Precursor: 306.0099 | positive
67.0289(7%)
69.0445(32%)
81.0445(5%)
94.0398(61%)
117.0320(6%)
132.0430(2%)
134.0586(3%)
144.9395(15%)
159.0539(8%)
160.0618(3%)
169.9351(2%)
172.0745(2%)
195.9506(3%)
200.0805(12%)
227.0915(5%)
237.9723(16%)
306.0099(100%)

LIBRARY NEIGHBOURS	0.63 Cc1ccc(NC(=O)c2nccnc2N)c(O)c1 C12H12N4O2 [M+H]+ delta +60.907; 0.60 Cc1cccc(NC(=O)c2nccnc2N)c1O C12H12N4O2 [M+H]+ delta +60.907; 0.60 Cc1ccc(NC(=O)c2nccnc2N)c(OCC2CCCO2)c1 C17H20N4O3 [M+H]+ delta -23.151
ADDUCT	[M+H]+
FORMULA	C10H8BrN7
PRECURSOR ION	C10H9BrN7+
CLASS	Organoheterocyclic compounds > Diazines > Pyrimidines and pyrimidine derivatives
SMILES	Nc1nc(-n2cccn2)nc(-n2cccn2)c1Br
NAME	Taminadenant
INSTRUMENT	Orbitrap ID-X
COLLISION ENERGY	NCE 20/45/60 merged
